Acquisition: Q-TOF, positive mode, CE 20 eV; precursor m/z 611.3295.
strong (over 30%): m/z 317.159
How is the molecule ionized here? [2M+Na]+
Chemical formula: C14H22N4O3
Which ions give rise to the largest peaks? 317.159 C14H22N4NaO3+
